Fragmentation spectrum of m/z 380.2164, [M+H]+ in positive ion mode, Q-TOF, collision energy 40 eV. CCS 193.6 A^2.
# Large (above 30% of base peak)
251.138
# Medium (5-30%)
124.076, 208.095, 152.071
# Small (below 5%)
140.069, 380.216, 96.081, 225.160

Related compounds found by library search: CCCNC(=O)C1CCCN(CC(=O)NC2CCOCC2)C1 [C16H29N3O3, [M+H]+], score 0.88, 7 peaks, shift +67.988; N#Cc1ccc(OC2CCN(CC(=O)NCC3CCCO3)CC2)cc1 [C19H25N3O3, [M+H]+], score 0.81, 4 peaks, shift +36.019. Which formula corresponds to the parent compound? C17H28F3N3O3. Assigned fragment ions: 251.138 C11H18F3N2O+; 208.095 C9H13F3NO+; 140.069 C5H9F3N+; 124.076 C7H10NO+. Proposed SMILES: CCN(CC(F)(F)F)C(=O)C1CCCN(CC(=O)NC2CCOCC2)C1.
